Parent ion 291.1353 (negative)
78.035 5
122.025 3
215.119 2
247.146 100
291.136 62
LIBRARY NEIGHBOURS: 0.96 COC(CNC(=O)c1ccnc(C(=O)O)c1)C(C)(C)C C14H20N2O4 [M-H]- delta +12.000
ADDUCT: [M-H]-
CANDIDATE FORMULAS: C15H20N2O4 (+0.9 ppm), C10H21ClN6O2 (+3.9 ppm), C13H17FN6O (-7.6 ppm); 23 CHNOPSFCl formulas within 10 ppm
FORMULA: C15H20N2O4
SMILES: COCC1(NC(=O)c2ccnc(C(=O)O)c2)CCCCC1
INSTRUMENT: Bruker timsTOF Pro 2
COLLISION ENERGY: 20/40/60 eV combined
CCS: 181.9
